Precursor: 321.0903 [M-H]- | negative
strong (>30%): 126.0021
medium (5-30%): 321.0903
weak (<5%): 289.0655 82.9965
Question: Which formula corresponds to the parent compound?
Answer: C15H18N2O4S
Question: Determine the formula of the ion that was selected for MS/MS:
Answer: C15H17N2O4S-
Question: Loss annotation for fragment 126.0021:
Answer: C10H13NO3
Question: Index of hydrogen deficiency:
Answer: 8
Question: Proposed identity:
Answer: N2-[1-(5-ethylfuran-2-yl)-2-methoxyethyl]thiophene-2,4-dicarboxamide
Question: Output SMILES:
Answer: CCc1ccc(C(COC)NC(=O)c2cc(C(N)=O)cs2)o1
Question: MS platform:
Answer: Bruker timsTOF Pro 2
Question: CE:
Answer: 20 eV
Question: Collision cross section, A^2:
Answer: 182.8
